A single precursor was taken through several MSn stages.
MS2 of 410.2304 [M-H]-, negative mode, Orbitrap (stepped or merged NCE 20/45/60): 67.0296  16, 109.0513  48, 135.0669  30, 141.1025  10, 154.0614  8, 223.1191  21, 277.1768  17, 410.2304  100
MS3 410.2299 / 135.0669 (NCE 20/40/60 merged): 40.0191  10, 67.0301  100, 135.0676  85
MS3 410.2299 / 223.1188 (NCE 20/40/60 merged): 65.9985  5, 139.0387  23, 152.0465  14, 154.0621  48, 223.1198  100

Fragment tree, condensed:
C21H28N7O2-, minus C15H21N3O2 gives C6H7N4-
Formula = C21H29N7O2
Smiles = Nc1nc(N2CCN(CC(=O)NC(C)C)CC2)ncc1C(=O)NCc1ccccc1
Name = 4-AMINO-N-BENZYL-2-(4-{[(PROPAN-2-YL)CARBAMOYL]METHYL}PIPERAZIN-1-YL)PYRIMIDINE-5-CARBOXAMIDE
